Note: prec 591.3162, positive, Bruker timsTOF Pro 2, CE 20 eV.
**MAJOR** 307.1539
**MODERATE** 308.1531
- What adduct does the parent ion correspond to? [2M+Na]+
- Mass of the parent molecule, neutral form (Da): 284.1637
- Deduce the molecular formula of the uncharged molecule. C16H20N4O
